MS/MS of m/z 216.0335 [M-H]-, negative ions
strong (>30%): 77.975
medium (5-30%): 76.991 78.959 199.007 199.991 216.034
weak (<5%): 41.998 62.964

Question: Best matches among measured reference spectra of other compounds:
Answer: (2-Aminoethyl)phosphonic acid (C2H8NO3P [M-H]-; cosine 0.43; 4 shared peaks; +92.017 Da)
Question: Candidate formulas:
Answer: C11H8ClN3 (+0.5 ppm), C6H5F2N5O2 (-1.6 ppm), C7H9FN3O2P (-4.0 ppm); 8 CHNOPSFCl formulas within 5 ppm
Question: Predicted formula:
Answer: C7H9FN3O2P
Question: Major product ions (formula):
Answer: 199.007 C7H5FN2O2P-; 76.991 H2N2OP-
Question: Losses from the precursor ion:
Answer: H3N (ammonia) to 199.007
Question: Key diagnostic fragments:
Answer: 41.998 = cyanate
Question: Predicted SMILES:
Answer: NP(N)(=O)NC(=O)c1ccc(F)cc1
Question: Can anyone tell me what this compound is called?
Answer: Flurofamide
Question: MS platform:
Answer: Orbitrap ID-X, MSn scans merged into one pseudo-MS2
Question: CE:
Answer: stepped or merged NCE 15/20/40/60
